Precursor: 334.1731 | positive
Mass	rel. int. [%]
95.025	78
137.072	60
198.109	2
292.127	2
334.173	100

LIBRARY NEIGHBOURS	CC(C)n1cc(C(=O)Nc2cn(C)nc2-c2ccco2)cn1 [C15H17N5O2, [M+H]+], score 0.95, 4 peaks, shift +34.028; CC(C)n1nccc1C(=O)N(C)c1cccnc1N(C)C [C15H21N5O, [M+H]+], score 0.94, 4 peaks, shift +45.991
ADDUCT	[M+H]+
NEUTRAL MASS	333.1653
CANDIDATE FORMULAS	C18H21F2N3O (+1.7 ppm), C10H20FN9O3 (-4.5 ppm), C14H28N3O2PS (+5.5 ppm); 33 CHNOPSFCl formulas within 10 ppm
FORMULA	C18H21F2N3O
SMILES	CC(C)n1ccc(C(=O)N2CCC(c3ccc(F)c(F)c3)CC2)n1
INSTRUMENT	Bruker timsTOF Pro 2
COLLISION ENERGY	stepped 20/40/60 eV
CCS	181.1
